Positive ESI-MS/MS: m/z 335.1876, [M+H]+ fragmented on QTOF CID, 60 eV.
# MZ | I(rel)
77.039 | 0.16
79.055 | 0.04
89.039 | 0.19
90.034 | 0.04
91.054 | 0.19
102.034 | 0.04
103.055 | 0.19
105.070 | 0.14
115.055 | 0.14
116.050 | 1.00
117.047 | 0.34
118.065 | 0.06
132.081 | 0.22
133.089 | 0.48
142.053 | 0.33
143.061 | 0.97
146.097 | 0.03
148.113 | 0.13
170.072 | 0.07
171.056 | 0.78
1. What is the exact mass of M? 334.1794
2. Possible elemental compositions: C20H22N4O (+2.9 ppm), C11H25F3N4O4 (-7.4 ppm), C17H28F2O2S (+7.5 ppm), C18H32Cl2O (-8.1 ppm); 31 CHNOPSFCl formulas within 10 ppm
3. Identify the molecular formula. C20H22N4O
4. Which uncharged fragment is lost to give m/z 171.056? C10H16N2
5. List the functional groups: amide; tertiary amine; benzene ring; pyrazole
6. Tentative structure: CN(C)CC(NC(=O)c1ccc(-n2cccn2)cc1)c1ccccc1
